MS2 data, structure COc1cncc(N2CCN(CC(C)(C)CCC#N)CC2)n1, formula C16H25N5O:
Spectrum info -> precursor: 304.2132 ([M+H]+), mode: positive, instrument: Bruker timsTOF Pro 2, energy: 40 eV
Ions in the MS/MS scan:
97.076 | 77 C5H9N2+; 109.068 | 84; 110.097 | 94 C7H12N+; 137.059 | 403 C6H7N3O+; 152.083 | 999 C7H10N3O+; 153.139 | 696 C9H17N2+; 163.074 | 162 C8H9N3O+; 165.090 | 96 C8H11N3O+; 178.099 | 167 C9H12N3O+; 180.114 | 77 C9H14N3O+
195.125 | 259 C9H15N4O+; 304.214 | 117 C16H26N5O+
